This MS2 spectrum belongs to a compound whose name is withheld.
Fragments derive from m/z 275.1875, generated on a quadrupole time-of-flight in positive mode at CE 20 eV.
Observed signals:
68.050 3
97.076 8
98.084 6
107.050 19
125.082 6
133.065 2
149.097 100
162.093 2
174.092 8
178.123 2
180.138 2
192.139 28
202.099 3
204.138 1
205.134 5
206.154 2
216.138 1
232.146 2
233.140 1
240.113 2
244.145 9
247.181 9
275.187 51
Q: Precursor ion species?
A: [M+H]+
Q: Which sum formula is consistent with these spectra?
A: C15H22N4O
Q: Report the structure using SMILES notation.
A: CC(C)Oc1cccc(CN(C)Cc2cn(C)nn2)c1
